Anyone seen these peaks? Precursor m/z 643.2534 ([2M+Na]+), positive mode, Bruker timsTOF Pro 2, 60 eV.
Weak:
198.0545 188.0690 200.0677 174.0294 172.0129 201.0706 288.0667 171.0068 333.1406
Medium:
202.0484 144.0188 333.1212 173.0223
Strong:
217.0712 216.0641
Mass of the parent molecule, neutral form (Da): 310.1317. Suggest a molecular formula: C18H18N2O3. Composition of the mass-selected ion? C36H36N4NaO6+. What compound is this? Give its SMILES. COc1cccc(C(=O)N(C)C)c1OCc1ccccc1C#N.
